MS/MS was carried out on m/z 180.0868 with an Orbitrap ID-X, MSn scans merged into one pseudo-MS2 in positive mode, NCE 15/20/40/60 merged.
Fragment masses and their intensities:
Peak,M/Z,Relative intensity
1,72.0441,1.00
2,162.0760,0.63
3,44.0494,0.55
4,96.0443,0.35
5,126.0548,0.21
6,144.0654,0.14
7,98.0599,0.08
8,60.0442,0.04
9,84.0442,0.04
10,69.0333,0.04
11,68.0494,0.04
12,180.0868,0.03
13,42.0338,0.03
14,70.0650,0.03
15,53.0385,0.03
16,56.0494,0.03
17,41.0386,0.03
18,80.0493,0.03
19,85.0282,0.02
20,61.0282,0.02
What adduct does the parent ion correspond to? [M+H]+. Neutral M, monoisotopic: 179.0794. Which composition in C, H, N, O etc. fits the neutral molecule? C6H13NO5. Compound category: Organic oxygen compounds > Organooxygen compounds > Carbohydrates and carbohydrate conjugates. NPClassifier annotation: Carbohydrates > Aminosugars and aminoglycosides. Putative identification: D-Galactosamine. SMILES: NC1C(O)OC(CO)C(O)C1O.
